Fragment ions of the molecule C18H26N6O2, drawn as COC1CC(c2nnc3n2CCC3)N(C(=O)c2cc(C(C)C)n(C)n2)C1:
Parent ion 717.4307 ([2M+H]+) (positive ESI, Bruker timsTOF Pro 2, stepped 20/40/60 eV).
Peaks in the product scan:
LARGE (above 30% of base peak) | 359.2203 [C18H27N6O2+]
MEDIUM (5-30%) | 151.0872 [C8H11N2O+] 250.1560 [C13H20N3O2+]
SMALL (below 5%) | 260.1518
Ion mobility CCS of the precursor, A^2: 267.7
